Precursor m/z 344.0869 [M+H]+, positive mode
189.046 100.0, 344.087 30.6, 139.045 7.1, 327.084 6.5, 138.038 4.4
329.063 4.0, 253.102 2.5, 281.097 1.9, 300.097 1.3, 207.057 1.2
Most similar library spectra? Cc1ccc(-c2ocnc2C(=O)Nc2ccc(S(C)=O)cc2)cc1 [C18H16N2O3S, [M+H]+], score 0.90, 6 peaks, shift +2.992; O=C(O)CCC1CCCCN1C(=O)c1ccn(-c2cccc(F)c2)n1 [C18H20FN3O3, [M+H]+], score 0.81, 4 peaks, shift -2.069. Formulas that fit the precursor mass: C9H16ClF2N7OS (+0.8 ppm), C17H14FN3O2S (+1.6 ppm), C9H18FN5O4S2 (+3.5 ppm), C13H20ClF2NO3S (-7.1 ppm); 91 CHNOPSFCl formulas within 10 ppm. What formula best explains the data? C17H14FN3O2S. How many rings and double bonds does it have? 12. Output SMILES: CS(=O)c1ccc(NC(=O)c2ccn(-c3ccccc3F)n2)cc1. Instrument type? Bruker timsTOF Pro 2. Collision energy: 20 eV. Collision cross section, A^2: 186.8.
